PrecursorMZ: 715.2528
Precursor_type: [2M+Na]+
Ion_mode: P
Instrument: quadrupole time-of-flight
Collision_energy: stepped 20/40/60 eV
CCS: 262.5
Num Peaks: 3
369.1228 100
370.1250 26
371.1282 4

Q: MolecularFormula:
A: C18H19FN2O4
